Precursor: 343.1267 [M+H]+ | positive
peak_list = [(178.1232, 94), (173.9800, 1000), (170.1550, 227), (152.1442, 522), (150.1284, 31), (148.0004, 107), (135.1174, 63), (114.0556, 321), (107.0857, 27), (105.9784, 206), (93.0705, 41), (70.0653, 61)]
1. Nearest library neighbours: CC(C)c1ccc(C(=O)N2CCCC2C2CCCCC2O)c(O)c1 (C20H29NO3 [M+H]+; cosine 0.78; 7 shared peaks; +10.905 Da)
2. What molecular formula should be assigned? C14H22N4O2S2
3. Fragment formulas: 173.9800 C4H4N3OS2+, 170.1550 C10H20NO+, 152.1442 C10H18N+
4. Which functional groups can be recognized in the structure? alcohol, urea, thioether, pyrrolidine
5. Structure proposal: C1(C2CCCCC2O)CCCN1C(=O)Nc1nc(SC)ns1
6. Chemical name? 2-(2-hydroxycyclohexyl)-N-[3-(methylsulfanyl)-1,2,4-thiadiazol-5-yl]pyrrolidine-1-carboxamide
7. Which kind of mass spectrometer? Bruker timsTOF Pro 2
8. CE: 40 eV
9. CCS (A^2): 178.8
